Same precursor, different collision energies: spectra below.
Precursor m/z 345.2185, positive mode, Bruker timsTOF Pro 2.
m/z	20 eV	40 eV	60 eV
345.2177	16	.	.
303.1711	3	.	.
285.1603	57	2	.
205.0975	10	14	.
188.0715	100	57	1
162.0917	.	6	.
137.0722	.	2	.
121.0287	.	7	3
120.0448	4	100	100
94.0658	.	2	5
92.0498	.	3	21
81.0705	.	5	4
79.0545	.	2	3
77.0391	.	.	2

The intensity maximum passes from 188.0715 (C11H10NO2+) at low energy to 120.0448 (C7H6NO+) at high energy.
adduct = [M+H]+
formula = C20H28N2O3
smiles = O=C(Nc1ccc(C(=O)NC2CCC(OC(C)C)CC2)cc1)C1CC1
